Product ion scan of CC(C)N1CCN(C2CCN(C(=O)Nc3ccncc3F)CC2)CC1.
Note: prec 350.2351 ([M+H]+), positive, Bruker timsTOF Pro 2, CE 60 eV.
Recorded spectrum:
(82.0659,22) = C5H8N+
(84.0811,227) = C5H10N+
(87.0922,138) = C4H11N2+
(91.0299,21)
(96.0244,26) = C5H3FN+
(110.0608,26) = C6H8NO+
(111.0922,38) = C6H11N2+
(119.0244,22) = C6H3N2O+
(126.1147,23) = C7H14N2+
(129.1398,63) = C7H17N2+
(139.0309,1000) = C6H4FN2O+
Ion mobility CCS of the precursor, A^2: 174.1
